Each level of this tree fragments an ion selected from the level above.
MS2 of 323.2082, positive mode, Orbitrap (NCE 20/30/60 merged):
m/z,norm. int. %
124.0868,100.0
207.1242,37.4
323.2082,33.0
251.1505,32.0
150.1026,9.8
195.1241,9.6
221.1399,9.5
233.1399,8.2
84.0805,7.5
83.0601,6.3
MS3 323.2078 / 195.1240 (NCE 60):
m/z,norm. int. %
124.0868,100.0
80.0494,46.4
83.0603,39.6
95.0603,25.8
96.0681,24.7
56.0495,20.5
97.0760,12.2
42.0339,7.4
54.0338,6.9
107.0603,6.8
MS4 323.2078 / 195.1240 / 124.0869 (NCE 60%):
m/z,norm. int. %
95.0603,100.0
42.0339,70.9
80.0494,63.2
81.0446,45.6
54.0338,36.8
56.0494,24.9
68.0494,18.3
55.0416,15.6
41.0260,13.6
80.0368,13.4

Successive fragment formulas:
C16H27N4O3+, minus C7H12O2 gives C9H15N4O+, minus C3H5NO gives C6H10N3+
adduct	[M+H]+
formula	C16H26N4O3
smiles	Cc1cc(N2CCC(N3CC(CO)OC(C)(C)C3)C2=O)n(C)n1
